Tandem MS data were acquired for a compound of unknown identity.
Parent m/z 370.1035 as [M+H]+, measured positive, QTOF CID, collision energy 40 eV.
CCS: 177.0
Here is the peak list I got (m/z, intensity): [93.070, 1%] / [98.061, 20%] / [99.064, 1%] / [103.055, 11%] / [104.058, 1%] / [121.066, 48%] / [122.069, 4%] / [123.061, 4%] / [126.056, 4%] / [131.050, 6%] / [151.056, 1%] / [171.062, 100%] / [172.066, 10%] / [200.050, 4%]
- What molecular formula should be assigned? C16H17F2N3O3S
- Give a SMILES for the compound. CC(Sc1nnc(CN2CCCC2=O)o1)c1ccc(OC(F)F)cc1
